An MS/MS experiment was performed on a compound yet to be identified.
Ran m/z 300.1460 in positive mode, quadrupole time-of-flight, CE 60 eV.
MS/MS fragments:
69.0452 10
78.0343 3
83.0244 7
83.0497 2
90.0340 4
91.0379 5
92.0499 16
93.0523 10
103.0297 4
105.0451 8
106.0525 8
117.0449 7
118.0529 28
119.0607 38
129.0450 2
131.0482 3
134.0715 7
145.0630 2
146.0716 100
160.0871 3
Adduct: [M+H]+
Neutral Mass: 299.1382
Formula: C15H17N5O2
Rdbe: 10
Groups: aniline nitrogen, nitrile, pyridine
Smiles: Cc1cc(NCC2CCOC2c2nc(C)no2)c(C#N)cn1
